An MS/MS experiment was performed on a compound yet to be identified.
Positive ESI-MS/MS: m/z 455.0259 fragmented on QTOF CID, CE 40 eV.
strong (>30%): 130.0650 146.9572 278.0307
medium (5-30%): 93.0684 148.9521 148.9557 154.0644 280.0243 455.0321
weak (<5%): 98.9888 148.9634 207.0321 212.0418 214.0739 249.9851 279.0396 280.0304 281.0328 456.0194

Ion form [M+Na]+; neutral M computed as 455.0259 - 22.9892 = 432.0367.
Elemental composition C20H17ClN2O3S2 (-0.5 ppm, RDBE 13), picked from 364 formulas within 10 ppm.
Assigned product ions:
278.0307 C13H12NO2S2+, loss of C7H5ClNNaO
146.9572 C4H3O2S2+, loss of C16H14ClN2NaO
130.0650 C9H8N+, loss of C11H9ClNNaO3S2
Candidate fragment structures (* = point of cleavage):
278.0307 *C1Cc2ccccc2CN1S(=O)(=O)c1cccs1
146.9572 *S(=O)(=O)c1cccs1
130.0650 *C1Cc2ccccc2CN1*
Assigned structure O=C(Nc1ccccc1Cl)C1Cc2ccccc2CN1S(=O)(=O)c1cccs1; molecular formula C20H17ClN2O3S2.
